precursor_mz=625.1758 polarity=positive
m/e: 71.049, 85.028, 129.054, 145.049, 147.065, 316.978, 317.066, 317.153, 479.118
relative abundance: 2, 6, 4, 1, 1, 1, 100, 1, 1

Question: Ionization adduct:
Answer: [M+H]+
Question: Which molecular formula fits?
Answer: C28H32O16
Question: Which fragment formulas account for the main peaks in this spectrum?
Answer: 317.066 C16H13O7+, 129.054 C6H9O3+, 85.028 C4H5O2+
Question: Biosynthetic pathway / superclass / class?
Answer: Shikimates and Phenylpropanoids / Flavonoids
Question: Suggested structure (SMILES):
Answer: C1(OC2C(Oc3c(-c4ccc(O)c(OC)c4)oc4cc(O)cc(O)c4c3=O)OC(CO)C(O)C2O)OC(C)C(O)C(O)C1O
Question: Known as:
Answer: Isorhamnetin 3-neohesperidoside
Question: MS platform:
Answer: Orbitrap ID-X
Question: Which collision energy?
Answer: NCE 20%
